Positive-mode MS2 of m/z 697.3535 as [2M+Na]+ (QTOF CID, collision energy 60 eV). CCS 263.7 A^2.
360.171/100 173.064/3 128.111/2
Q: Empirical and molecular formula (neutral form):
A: C17H27N3O2S
Q: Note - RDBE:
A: 6
